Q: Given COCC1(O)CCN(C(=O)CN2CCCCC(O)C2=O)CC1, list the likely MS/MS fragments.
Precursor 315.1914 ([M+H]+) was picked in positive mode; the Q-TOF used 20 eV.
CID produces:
# Abundant (30-100%)
170.0818 [C8H12NO3+]
# Less abundant (5-30%)
114.0918 [C6H12NO+], 142.0866 [C7H12NO2+], 146.1181 [C7H16NO2+]
# Low abundance (0-5%)
315.1918 [C15H27N2O5+]
